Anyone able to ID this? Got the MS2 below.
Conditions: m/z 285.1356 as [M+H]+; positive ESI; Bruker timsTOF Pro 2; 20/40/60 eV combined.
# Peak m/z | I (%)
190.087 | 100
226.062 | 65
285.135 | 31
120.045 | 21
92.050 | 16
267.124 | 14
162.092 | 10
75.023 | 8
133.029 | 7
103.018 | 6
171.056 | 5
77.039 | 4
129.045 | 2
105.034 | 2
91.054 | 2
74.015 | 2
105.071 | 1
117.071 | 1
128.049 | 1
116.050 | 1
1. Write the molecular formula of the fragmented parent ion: C15H17N4O2+
2. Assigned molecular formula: C15H16N4O2
3. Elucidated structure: CCCNC(=O)c1cccc(C(=O)Nc2cnccn2)c1
